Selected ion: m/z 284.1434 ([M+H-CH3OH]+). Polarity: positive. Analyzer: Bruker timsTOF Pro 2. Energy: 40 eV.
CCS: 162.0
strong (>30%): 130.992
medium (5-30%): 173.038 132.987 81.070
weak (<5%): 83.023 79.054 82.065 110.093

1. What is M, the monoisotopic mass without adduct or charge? 315.1617
2. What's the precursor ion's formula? C13H22N3O2S+
3. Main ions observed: 173.038 C6H9N2O2S+; 130.992 C3H3N2O2S+; 81.070 C6H9+; 79.054 C6H7+
4. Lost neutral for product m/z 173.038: C7H13N
5. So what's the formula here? C14H25N3O3S
6. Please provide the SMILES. COC1CCC(N(C)S(=O)(=O)c2cnn(C(C)C)c2)CC1
